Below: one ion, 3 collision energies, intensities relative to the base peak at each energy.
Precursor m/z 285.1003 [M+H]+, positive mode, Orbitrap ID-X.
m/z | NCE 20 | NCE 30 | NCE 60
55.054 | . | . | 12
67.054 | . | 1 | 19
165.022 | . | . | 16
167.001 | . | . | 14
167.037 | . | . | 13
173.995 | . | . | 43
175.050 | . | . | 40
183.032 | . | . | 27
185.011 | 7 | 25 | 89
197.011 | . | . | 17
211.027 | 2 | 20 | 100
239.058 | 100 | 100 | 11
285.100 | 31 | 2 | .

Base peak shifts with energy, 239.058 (C11H12ClN2O2+) first, then 211.027 (C9H8ClN2O2+) at the top of the ramp.
Q: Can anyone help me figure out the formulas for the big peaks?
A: 239.058 C11H12ClN2O2+, 211.027 C9H8ClN2O2+, 197.011 C8H6ClN2O2+, 185.011 C7H6ClN2O2+, 183.032 C8H8ClN2O+, 175.050 C9H7N2O2+, 167.037 C8H8ClN2+, 167.001 C7H4ClN2O+
Q: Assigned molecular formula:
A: C13H17ClN2O3
Q: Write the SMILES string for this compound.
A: CCOC1CCCN(c2ncc(C(=O)O)cc2Cl)C1
